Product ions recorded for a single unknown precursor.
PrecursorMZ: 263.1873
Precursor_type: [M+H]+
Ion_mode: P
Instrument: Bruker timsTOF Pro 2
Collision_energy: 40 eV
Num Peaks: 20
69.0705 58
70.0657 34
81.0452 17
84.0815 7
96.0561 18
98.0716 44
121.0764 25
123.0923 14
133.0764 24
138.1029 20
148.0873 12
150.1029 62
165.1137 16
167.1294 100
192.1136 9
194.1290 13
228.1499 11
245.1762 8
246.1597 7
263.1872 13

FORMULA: C14H22N4O
SMILES: O=C(Nc1c[nH]nc1C1CCCNC1)C1CCCC1
